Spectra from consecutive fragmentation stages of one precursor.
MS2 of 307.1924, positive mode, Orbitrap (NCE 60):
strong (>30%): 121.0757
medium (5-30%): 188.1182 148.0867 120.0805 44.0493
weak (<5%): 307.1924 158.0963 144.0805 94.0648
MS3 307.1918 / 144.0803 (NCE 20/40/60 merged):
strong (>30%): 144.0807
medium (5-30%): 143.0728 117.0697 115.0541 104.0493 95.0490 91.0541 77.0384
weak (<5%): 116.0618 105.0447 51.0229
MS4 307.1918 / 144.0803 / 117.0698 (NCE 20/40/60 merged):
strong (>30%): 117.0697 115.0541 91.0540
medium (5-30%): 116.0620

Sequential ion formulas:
C19H23N4+, minus C9H13N3 gives C10H10N+, minus CHN gives C9H9+
- State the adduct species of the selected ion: [M+H]+
- Which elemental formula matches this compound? C19H22N4
- Annotated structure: c1ccc(N2CC3CN(c4cc(C5CC5)ncn4)CC3C2)cc1
